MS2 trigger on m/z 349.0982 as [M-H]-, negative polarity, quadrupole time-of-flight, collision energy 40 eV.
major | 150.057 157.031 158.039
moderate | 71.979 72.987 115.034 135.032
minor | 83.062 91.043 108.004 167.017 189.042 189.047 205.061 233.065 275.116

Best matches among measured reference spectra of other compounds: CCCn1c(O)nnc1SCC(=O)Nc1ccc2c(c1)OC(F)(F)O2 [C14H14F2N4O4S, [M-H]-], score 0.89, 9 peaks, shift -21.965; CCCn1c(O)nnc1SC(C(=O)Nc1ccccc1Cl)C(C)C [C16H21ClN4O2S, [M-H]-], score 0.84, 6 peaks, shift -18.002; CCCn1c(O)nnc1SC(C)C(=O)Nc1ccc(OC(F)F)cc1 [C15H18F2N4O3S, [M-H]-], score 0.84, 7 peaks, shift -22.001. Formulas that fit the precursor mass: C8H15F5N8S (-1.7 ppm), C15H18N4O4S (+1.7 ppm), C14H22O8S (+5.5 ppm), C13H21ClFN4O2P (-5.7 ppm), C12H19F5N2O2S (-9.3 ppm); 104 CHNOPSFCl formulas within 10 ppm. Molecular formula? C15H18N4O4S. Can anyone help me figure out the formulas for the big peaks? 158.039 C5H8N3OS-, 150.057 C8H8NO2-. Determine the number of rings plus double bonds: 9. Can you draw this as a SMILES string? CCCn1c(O)nnc1SCC(=O)Nc1ccc(C(=O)OC)cc1.
